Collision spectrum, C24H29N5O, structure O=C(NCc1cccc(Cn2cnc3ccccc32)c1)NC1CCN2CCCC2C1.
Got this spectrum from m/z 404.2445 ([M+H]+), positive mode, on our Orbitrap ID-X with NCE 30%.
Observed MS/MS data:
122.097 <107> [C8H12N+]
124.112 <377> [C8H14N+]
141.139 <999> [C8H17N2+]
165.103 <37> [C9H13N2O+]
167.118 <104> [C9H15N2O+]
238.134 <65> [C15H16N3+]
264.113 <105> [C16H14N3O+]
286.192 <28> [C17H24N3O+]
404.245 <59> [C24H30N5O+]
